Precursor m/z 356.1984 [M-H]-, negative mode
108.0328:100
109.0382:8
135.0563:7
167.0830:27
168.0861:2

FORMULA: C20H27N3O3
SMILES: COCCn1cc(NC(=O)NC(CC(C)C)c2ccccc2)ccc1=O
NAME: 3-[1-(2-methoxyethyl)-6-oxo-1,6-dihydropyridin-3-yl]-1-(3-methyl-1-phenylbutyl)urea
INSTRUMENT: Bruker timsTOF Pro 2
COLLISION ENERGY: 40 eV
CCS: 199.6
